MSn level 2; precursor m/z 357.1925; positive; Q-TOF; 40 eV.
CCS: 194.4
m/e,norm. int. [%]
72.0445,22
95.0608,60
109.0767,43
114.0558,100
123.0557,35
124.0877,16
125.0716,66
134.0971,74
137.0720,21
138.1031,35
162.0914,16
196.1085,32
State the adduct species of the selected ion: [M+H]+
Neutral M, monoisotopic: 356.1848
Formula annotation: C19H24N4O3
Identify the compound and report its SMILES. CCc1cc(NC(=O)C2OCC(=O)N(C)C2c2cnn(C)c2)ccc1C
Known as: rac-(2R,3R)-N-(3-ethyl-4-methylphenyl)-4-methyl-3-(1-methyl-1H-pyrazol-4-yl)-5-oxomorpholine-2-carboxamide
